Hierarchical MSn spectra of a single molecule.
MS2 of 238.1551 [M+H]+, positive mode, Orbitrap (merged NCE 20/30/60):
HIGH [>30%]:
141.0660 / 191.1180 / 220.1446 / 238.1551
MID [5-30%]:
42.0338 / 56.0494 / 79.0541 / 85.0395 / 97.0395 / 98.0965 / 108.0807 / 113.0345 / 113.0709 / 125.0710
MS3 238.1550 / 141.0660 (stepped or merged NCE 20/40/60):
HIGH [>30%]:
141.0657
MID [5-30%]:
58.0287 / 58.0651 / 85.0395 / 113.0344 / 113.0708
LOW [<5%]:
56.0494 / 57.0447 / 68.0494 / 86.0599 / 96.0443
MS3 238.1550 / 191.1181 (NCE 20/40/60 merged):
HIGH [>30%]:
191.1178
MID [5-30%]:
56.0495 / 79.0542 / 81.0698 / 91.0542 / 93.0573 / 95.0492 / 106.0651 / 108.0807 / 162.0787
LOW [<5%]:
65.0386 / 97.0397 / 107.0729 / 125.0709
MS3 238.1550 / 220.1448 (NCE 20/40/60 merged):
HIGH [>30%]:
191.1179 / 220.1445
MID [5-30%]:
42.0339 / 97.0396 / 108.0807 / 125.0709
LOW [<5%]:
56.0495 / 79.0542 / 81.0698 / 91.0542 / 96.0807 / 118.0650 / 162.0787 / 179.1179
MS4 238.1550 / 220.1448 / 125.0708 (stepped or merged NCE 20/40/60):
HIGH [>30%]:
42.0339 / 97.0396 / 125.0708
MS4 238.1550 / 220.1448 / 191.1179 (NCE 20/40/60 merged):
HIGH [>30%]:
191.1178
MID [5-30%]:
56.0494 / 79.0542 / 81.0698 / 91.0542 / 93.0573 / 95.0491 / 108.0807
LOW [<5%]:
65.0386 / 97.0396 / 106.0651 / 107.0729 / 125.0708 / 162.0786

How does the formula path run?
C12H20N3O2+, minus C6H11N gives C6H9N2O2+
C12H20N3O2+, minus CH5NO gives C11H15N2O+
C12H20N3O2+, minus H2O gives C12H18N3O+, minus C6H9N gives C6H9N2O+
C12H20N3O2+, minus H2O gives C12H18N3O+, minus CH3N gives C11H15N2O+
1. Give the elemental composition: C12H19N3O2
2. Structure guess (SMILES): C1C(O)c2nn(CC)cc2OC12CCNCC2
